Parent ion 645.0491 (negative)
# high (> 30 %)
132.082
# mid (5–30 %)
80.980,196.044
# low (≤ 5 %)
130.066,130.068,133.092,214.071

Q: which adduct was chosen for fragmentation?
[2M-H]-
Suggest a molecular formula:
C14H13NO4S2
Determine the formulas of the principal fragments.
196.044 C9H10NO2S-, 132.082 C9H10N-, 80.980 C4HS-
Groups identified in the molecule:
carboxylic acid; aniline nitrogen; sulfonamide; benzene ring; thiophene
What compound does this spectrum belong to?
5-[(3-methyl-2,3-dihydro-1H-indol-1-yl)sulfonyl]thiophene-3-carboxylic acid
What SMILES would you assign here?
CC1CN(S(=O)(=O)c2cc(C(=O)O)cs2)c2ccccc21
MS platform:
Bruker timsTOF Pro 2
Which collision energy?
60 eV
Collision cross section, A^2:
229.4
